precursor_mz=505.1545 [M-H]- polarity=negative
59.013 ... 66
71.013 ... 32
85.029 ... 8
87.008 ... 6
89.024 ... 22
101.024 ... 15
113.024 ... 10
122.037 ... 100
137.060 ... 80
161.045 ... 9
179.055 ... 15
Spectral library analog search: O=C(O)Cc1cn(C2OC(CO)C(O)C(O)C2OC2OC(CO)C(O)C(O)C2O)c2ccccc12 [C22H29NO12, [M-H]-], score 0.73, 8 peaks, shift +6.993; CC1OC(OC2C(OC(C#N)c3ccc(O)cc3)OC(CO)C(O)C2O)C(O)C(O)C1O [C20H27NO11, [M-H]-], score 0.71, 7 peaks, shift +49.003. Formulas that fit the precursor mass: C13H26Cl2F6N10 (-1.1 ppm), C17H33F6N2O2PS2 (-1.5 ppm), C28H27ClN2O5 (+1.8 ppm), C21H30O14 (-3.5 ppm); 225 CHNOPSFCl formulas within 5 ppm. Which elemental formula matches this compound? C21H30O14. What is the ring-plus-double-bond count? 7. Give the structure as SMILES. COc1cc(O)cc(C)c1C(=O)OC1C(CO)OC(OC2C(O)C(O)C(O)C(O)C2O)C(O)C1O. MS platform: Orbitrap ID-X. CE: NCE 60.
